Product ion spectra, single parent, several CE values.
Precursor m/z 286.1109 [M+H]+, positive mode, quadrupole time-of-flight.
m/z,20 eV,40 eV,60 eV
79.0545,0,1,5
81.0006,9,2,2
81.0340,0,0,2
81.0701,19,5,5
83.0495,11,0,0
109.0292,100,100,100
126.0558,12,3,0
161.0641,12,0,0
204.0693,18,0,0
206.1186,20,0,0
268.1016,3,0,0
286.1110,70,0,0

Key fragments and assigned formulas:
206.1186 C12H16NO2+; 204.0693 C8H14NO3S+; 161.0641 C7H13O2S+; 126.0558 C6H8NO2+; 109.0292 C6H5O2+; 83.0495 C5H7O+; 81.0701 C6H9+
Composition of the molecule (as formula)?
C13H19NO4S
Inferred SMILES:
Cc1ccc(C(=O)NC2CCCCC2S(C)(=O)=O)o1
